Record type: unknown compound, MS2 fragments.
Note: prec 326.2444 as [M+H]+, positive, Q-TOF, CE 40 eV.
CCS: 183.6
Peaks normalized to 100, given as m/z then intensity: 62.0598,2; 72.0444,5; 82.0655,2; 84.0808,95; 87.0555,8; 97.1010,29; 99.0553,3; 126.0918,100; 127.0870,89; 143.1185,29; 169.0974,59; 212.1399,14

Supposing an [M+H]+ ion, M works out to 326.2444 - 1.0073 = 325.2371 Da.
We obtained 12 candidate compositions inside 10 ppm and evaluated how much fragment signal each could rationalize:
C10H31N9OS -0.3 ppm, 32%
C17H31N3O3 +1.8 ppm, 93%
C11H32N7O2P +5.0 ppm, 32%
C10H28FN9O2 +6.5 ppm, 32%
We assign C17H31N3O3, which fits the MS/MS peaks best (+1.8 ppm; RDBE = 4).
Subformula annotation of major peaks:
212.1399 C10H18N3O2+, loss of C7H14O
169.0974 C8H13N2O2+, loss of C9H19NO
143.1185 C7H15N2O+, loss of C10H17NO2
127.0870 C6H11N2O+, loss of C11H21NO2
126.0918 C7H12NO+, loss of C10H20N2O2
97.1010 C7H13+, loss of C10H19N3O3
84.0808 C5H10N+, loss of C12H22N2O3; tetrahydropyridinium (piperidine type)
Annotation: CC(=O)N1CCC(NC(=O)NCCOC2CCCCC2C)CC1, C17H31N3O3
